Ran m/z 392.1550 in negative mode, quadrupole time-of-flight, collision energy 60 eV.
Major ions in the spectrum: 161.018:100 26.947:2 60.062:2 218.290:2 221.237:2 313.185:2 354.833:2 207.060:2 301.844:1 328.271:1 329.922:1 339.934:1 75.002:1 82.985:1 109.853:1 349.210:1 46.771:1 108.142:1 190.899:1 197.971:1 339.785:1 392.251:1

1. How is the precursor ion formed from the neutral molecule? [M-H]-
2. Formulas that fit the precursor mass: C21H23N5OS (-0.1 ppm), C14H30Cl2FN3O4 (+6.5 ppm), C11H26F3N7OS2 (+7.7 ppm); 104 CHNOPSFCl formulas within 10 ppm
3. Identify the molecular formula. C21H23N5OS
4. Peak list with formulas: 161.018 C8H5N2S-
5. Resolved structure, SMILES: CCN1CCN(c2cccc(NC(=O)c3cnc(-c4ccncc4)s3)c2)CC1
